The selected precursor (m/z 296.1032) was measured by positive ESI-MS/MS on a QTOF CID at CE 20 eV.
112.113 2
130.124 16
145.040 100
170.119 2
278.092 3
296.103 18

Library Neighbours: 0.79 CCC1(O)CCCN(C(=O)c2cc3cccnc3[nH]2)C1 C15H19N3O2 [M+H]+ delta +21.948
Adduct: [M+H]+
Formula: C16H13N3O3
Smiles: COC(=O)c1ccc(NC(=O)c2cn3ccccc3n2)cc1
